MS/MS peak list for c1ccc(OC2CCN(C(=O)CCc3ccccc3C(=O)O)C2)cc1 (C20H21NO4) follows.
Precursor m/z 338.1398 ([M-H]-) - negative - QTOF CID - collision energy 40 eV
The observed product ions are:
93.0347 <1.00> C6H5O-, 103.0555 <0.14> C8H7-, 131.0499 <0.20> C9H7O-
Collision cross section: 181.1
